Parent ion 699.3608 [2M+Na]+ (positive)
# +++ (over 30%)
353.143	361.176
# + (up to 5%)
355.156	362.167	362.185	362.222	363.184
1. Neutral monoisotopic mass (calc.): 338.1855
2. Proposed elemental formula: C18H22N6O
3. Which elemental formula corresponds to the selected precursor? C36H44N12NaO2+
4. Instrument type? Bruker timsTOF Pro 2
5. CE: 20/40/60 eV combined
6. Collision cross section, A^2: 264.7
